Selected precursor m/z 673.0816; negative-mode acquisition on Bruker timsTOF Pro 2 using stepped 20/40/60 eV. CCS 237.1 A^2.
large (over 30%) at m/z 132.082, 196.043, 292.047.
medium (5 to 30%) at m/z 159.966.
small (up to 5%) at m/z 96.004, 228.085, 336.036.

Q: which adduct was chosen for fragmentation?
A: [2M-H]-
Q: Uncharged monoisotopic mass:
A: 337.0442
Q: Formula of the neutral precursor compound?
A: C15H15NO4S2
Q: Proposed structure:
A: CC1Cc2ccccc2N1S(=O)(=O)c1ccc(CC(=O)O)s1
Q: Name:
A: 2-{5-[(2-methyl-2,3-dihydro-1H-indol-1-yl)sulfonyl]thiophen-2-yl}acetic acid
